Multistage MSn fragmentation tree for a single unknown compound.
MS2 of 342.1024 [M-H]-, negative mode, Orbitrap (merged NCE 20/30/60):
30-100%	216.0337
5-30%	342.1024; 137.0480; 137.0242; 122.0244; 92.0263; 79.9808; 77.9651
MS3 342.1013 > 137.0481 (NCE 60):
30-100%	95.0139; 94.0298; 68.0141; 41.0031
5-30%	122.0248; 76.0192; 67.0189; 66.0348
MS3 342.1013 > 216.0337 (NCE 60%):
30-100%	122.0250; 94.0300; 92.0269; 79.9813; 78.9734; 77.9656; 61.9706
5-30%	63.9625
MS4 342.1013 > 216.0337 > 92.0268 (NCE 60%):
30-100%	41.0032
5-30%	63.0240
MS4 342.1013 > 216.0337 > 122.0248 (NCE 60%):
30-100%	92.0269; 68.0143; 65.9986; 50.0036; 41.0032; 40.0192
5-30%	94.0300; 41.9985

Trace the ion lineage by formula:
C15H20NO6S- -(C7H10O2)-> C8H10NO4S- -(C2H6NO3S)-> C6H4O-
{"formula": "C15H21NO6S", "smiles": "O(C)c1ccc(OC)c(S(=O)(=O)NC2(CC(=O)O)CCCC2)c1"}
